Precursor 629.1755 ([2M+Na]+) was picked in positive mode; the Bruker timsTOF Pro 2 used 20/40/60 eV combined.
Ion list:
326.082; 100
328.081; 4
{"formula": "C16H17NO3S"}
